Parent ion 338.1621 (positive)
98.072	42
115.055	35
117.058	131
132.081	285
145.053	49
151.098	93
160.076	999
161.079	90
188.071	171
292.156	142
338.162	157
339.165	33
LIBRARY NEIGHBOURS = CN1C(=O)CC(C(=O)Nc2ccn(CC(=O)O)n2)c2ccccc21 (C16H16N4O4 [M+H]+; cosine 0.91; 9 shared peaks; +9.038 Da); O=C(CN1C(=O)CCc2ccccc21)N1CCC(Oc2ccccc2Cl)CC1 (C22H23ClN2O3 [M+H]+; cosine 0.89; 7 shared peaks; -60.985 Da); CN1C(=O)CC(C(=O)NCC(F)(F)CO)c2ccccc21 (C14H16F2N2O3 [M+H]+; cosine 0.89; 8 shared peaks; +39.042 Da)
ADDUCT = [M+H]+
CANDIDATE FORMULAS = C9H21FN9O2P (+2.5 ppm), C18H19N5O2 (+2.8 ppm), C10H23F4N5OS (-3.3 ppm), C15H29ClNO3P (-7.5 ppm); 36 CHNOPSFCl formulas within 10 ppm
FORMULA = C18H19N5O2
FRAGMENTS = 292.156 C17H18N5+; 188.071 C11H10NO2+; 160.076 C10H10NO+; 151.098 C7H11N4+; 145.053 C7H5N4+; 132.081 C9H10N+; 117.058 C8H7N+; 98.072 C4H8N3+
SMILES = Cc1cc(NC(=O)C2CC(=O)N(C)c3ccccc32)nn1CCC#N
INSTRUMENT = Bruker timsTOF Pro 2
COLLISION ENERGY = stepped 20/40/60 eV
CCS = 178.7
